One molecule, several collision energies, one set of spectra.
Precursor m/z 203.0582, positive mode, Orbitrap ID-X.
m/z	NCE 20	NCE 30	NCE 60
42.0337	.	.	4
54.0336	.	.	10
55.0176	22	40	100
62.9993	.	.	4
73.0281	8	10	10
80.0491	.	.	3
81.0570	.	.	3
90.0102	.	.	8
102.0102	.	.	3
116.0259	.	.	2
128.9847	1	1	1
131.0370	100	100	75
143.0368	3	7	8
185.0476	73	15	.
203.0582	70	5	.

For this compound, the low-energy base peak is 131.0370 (C5H8ClN2+) and the high-energy base peak is 55.0176 (C3H3O+).
{"adduct": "[M+H]+", "fragments": "185.0476 C8H10ClN2O+; 131.0370 C5H8ClN2+; 73.0281 C3H5O2+; 55.0176 C3H3O+", "formula": "C8H11ClN2O2", "smiles": "c1(C)nn(CCC(=O)O)c(C)c1Cl"}
